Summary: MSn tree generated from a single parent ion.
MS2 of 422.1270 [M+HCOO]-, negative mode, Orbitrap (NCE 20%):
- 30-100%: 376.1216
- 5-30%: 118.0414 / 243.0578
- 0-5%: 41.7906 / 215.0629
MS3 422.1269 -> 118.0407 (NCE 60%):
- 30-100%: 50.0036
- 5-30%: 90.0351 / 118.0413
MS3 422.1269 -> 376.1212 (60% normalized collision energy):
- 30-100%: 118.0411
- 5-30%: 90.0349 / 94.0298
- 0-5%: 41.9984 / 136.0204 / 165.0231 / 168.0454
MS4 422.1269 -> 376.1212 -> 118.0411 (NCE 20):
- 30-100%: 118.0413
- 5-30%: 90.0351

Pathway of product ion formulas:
C21H17FN5O4- -(C15H13FN2O4)-> C6H4N3-
C21H17FN5O4- -(CH2O2)-> C20H15FN5O2- -(C14H11FN2O2)-> C6H4N3-
{"formula": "C20H16FN5O2", "smiles": "Fc1cc(CNC(=O)Cn2nnc3ccccc32)ccc1Oc1cccnc1", "name": "2-(1H-1,2,3-benzotriazol-1-yl)-N-{[3-fluoro-4-(pyridin-3-yloxy)phenyl]methyl}acetamide"}
